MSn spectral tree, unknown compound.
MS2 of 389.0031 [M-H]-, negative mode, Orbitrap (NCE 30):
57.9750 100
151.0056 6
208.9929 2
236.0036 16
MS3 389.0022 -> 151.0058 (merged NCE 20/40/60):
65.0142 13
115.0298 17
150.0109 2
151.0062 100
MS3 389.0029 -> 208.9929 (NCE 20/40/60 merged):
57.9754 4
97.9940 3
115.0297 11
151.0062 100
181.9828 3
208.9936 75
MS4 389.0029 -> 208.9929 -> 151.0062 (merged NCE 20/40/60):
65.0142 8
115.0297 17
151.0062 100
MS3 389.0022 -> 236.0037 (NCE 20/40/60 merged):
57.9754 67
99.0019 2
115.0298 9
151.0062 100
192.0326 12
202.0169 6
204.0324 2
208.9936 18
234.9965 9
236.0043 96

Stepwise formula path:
C17H11Cl2N4OS- -(C10H7ClN2OS)-> C7H4ClN2-
{"formula": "C17H12Cl2N4OS", "smiles": "c1cc(Cl)ccc1N1C(=S)NN2CC(=O)N(c3ccc(Cl)cc3)C=C21"}
